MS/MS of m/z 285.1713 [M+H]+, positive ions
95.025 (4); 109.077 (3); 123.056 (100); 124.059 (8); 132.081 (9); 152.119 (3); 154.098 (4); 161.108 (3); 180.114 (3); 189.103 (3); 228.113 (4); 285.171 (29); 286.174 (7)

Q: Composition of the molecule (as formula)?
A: C16H20N4O
Q: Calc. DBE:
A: 9
Q: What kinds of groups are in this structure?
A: amide; tertiary amine; benzene ring; pyrazole
Q: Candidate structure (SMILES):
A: CCn1cc(C(=O)N2CCN(C)Cc3ccccc32)cn1
Q: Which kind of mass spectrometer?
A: Bruker timsTOF Pro 2
Q: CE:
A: 20 eV
Q: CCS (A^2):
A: 167.1
